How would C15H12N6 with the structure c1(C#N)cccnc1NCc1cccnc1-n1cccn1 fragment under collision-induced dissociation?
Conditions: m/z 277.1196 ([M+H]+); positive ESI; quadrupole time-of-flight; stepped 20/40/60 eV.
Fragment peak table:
77.0395 48 C6H5+
78.0347 39 C5H4N+
104.0501 166
118.0531 91
131.0610 531
156.0564 31 C9H6N3+
157.0642 53 C9H7N3+
158.0720 999 C9H8N3+
277.1202 25 C15H13N6+
CCS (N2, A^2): 160.7
